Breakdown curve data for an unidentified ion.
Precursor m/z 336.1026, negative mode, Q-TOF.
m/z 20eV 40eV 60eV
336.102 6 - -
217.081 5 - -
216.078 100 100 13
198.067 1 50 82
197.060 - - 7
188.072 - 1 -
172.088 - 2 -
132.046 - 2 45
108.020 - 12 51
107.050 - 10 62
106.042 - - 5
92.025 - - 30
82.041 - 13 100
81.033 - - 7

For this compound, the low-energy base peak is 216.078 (C11H10N3O2-) and the high-energy base peak is 82.041 (C3H4N3-).
Note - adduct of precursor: [M-H]-
Proposed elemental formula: C15H19N3O4S
Identity: N-{1-[2-(ethanesulfonyl)ethyl]-1H-pyrazol-3-yl}-2-hydroxy-4-methylbenzamide
Suggested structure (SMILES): c1cc(NC(=O)c2ccc(C)cc2O)nn1CCS(=O)(=O)CC
